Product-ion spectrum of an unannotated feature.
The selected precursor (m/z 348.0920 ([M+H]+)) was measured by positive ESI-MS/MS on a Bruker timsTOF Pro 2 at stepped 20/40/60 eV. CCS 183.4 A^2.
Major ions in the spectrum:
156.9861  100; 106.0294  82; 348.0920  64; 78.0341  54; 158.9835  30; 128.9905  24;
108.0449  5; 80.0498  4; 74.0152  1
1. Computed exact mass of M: 347.0837
2. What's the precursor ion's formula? C17H16ClFN3O2+
3. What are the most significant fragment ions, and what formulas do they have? 156.9861 C7H3ClFO+, 128.9905 C6H3ClF+, 108.0449 C6H6NO+, 80.0498 C5H6N+, 78.0341 C5H4N+
4. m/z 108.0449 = C6H6NO+
5. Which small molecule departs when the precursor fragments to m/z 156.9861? C10H13N3O
6. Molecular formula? C17H15ClFN3O2
7. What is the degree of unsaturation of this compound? 11
8. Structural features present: amide, benzene ring, pyridine, piperazine, aryl fluoride, aryl chloride
9. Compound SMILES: c1ccncc1C(=O)N1CCN(C(=O)c2ccc(Cl)c(F)c2)CC1
